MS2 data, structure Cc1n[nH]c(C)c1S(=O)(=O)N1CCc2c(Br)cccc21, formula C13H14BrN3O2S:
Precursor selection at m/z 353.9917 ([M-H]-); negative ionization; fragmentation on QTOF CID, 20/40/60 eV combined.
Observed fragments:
mz & intensity % & label \\
94.053 & 37 & C5H6N2- \\
110.048 & 14 &  \\
158.015 & 100 & C5H6N2O2S- \\
353.991 & 98 & C13H13BrN3O2S- \\
